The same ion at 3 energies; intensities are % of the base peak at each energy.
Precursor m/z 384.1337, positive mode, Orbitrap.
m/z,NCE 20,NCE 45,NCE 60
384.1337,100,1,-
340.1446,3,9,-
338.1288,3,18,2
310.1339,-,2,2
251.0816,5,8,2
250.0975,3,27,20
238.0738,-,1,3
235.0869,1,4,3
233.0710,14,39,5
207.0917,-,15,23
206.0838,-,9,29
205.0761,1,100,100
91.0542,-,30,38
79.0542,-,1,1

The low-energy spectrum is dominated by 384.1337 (C23H18N3O3+), the high-energy spectrum by 205.0761 (C14H9N2+).
adduct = [M+H]+
fragments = 338.1288 C22H16N3O+, 250.0975 C15H12N3O+, 233.0710 C15H9N2O+, 207.0917 C14H11N2+, 206.0838 C14H10N2+, 205.0761 C14H9N2+, 91.0542 C7H7+
formula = C23H17N3O3
smiles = O=C(NC(C(=O)O)c1ccccc1)c1cc(-c2ccccn2)nc2ccccc12
